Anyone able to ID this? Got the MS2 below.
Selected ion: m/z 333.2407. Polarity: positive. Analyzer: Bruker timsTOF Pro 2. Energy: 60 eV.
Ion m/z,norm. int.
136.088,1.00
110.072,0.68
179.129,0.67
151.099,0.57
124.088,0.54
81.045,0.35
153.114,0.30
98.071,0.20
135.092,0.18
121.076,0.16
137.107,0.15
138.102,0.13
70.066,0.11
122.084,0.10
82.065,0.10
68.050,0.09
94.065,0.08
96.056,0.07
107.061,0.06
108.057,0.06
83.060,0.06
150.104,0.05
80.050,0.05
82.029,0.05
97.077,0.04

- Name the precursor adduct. [M+H]+
- What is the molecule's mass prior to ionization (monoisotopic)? 332.2325
- Elemental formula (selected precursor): C17H29N6O+
- Annotated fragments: 179.129 C9H15N4+; 153.114 C7H13N4+; 151.099 C7H11N4+; 136.088 C7H10N3+; 124.088 C6H10N3+; 110.072 C5H8N3+; 98.071 C4H8N3+; 81.045 C4H5N2+
- Formula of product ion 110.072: C5H8N3+
- The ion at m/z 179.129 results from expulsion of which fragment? C8H14N2O
- Top-ranked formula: C17H28N6O
- Predicted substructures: tertiary amine, urea
- Name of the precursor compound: N-(cyclopentylmethyl)-3-{3-ethyl-5H,6H,7H,8H-[1,2,4]triazolo[4,3-a]pyrazin-7-yl}azetidine-1-carboxamide
- What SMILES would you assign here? CCc1nnc2n1CCN(C1CN(C(=O)NCC3CCCC3)C1)C2
